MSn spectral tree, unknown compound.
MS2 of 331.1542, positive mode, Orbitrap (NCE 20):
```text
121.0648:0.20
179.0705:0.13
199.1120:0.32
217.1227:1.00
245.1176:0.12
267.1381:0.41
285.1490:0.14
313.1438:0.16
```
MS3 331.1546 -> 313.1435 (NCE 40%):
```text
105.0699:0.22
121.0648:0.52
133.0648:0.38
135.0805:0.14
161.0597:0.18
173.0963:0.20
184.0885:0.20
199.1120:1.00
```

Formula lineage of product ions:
C19H23O5+ -(H2O)-> C19H21O4+
1. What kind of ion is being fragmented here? [M+H]+
2. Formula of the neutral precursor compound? C19H22O5
3. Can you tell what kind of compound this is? Terpene lactones
4. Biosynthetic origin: Terpenoids; Diterpenoids; Colensane and Clerodane diterpenoids
5. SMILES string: CC1=CC(=O)CC2C1(O)CCC(C)C21CC(c2ccoc2)OC1=O
6. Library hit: 5'-(furan-3-yl)-4a-hydroxy-4,7-dimethylspiro[5,6,7,8a-tetrahydro-1H-naphthalene-8,3'-oxolane]-2,2'-dione
7. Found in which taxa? Croton schiedeanus
